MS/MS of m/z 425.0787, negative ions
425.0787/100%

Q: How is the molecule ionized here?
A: [M-H]-
Q: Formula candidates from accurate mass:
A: C19H17F3N2O4S (-0.3 ppm), C11H21F3N4O6S2 (+1.2 ppm), C18H15F4N4O2P (-2.1 ppm), C23H23O2PS2 (-4.1 ppm), C13H28ClO9PS (-4.8 ppm); 151 CHNOPSFCl formulas within 5 ppm
Q: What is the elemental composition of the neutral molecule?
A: C19H17F3N2O4S
Q: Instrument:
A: Orbitrap ID-X
Q: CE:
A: NCE 20%
